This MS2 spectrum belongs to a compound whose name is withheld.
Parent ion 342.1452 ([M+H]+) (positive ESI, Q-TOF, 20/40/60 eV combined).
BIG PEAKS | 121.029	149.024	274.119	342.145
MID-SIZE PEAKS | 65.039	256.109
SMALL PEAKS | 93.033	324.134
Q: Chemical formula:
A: C18H19N3O4
Q: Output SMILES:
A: c1(C2CC2)nc(C2CCCN(C(=O)c3cccc(C(=O)O)c3)C2)no1
